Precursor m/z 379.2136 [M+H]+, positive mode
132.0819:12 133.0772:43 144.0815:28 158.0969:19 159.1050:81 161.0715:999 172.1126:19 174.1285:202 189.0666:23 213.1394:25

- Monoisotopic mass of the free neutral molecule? 378.2056
- Which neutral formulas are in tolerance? C22H26N4O2 (+2.0 ppm), C14H30F4N4OS (-3.5 ppm), C16H30F4O5 (+9.0 ppm); 52 CHNOPSFCl formulas within 10 ppm
- Provide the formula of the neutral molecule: C22H26N4O2
- For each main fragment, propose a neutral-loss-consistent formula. 174.1285 C12H16N+; 161.0715 C9H9N2O+; 159.1050 C11H13N+; 133.0772 C8H9N2+
- Which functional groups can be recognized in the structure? amide; aniline nitrogen; benzene ring; pyrrolidine; imidazole
- Connectivity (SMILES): c1cccc2c1n(C)c(=O)n2CC(=O)N1CCCC1c1cccc(N(C)C)c1
- Instrument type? Bruker timsTOF Pro 2
- Which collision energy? 40 eV
- Collision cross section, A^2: 187.8
